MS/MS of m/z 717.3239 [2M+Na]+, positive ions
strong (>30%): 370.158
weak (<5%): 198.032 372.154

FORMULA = C18H25N3O2S
SMILES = Cc1nc(S(=O)(=O)NCC2(c3ccccc3)CCCCC2)cn1C
INSTRUMENT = Bruker timsTOF Pro 2
COLLISION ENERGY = 60 eV
CCS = 264.2
